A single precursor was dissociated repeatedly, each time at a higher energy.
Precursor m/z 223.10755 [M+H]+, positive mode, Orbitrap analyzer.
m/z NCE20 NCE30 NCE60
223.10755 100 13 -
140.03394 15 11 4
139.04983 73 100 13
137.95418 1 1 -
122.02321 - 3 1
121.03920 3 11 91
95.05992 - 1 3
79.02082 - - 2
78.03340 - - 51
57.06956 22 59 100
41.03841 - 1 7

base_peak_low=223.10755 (C11H15N2O3+); base_peak_high=57.06956 (C4H9+)
{"fragments": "139.04983 C6H7N2O2+, 121.03920 C6H5N2O+, 78.03340 C5H4N+, 57.06956 C4H9+", "formula": "C11H14N2O3", "smiles": "CC(C)(C)C(=O)Nc1ccncc1C(=O)O"}
